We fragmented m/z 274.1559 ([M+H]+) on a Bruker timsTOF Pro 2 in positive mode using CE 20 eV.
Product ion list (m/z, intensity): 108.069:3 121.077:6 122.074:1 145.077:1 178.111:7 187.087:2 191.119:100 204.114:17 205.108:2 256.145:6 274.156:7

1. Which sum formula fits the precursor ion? C15H20N3O2+
2. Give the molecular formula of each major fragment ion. 256.145 C15H18N3O+, 204.114 C11H14N3O+, 191.119 C11H15N2O+, 178.111 C10H14N2O+, 121.077 C7H9N2+
3. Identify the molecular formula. C15H19N3O2
4. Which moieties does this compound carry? amide, aniline nitrogen, benzene ring
5. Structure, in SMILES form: C(C)(C)C(=O)Nc1cccc(NCc2cc(C)on2)c1
6. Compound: 2-methyl-N-(3-{[(5-methyl-1,2-oxazol-3-yl)methyl]amino}phenyl)propanamide
